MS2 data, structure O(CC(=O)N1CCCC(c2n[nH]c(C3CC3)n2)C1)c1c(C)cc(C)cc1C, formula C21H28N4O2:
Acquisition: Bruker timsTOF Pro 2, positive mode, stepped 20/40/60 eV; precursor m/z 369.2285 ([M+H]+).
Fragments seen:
119.086 ... 3 (C9H11+) | 136.088 ... 21 (C7H10N3+) | 149.097 ... 8 (C10H13O+) | 162.103 ... 18 (C9H12N3+) | 163.101 ... 5 | 164.119 ... 3 (C9H14N3+) | 174.103 ... 2 (C10H12N3+) | 191.130 ... 97 (C10H15N4+) | 193.145 ... 8 (C10H17N4+) | 205.145 ... 4 (C11H17N4+) | 233.141 ... 14 (C12H17N4O+) | 234.148 ... 9 (C14H20NO2+) | 235.156 ... 3 (C12H19N4O+) | 351.219 ... 3 (C21H27N4O+) | 369.229 ... 100 (C21H29N4O2+)
CCS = 190.1
